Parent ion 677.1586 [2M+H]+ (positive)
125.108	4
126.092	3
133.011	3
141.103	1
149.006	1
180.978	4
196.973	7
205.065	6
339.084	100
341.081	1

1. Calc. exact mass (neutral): 338.0759
2. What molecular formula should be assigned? C15H18N2O3S2
3. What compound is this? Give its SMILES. O=S(=O)(NCC1CCN(C)C(=O)C1)c1cc2ccccc2s1
4. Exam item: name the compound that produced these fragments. N-[(1-methyl-2-oxopiperidin-4-yl)methyl]-1-benzothiophene-2-sulfonamide
5. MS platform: Bruker timsTOF Pro 2
6. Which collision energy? stepped 20/40/60 eV
7. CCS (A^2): 253.1
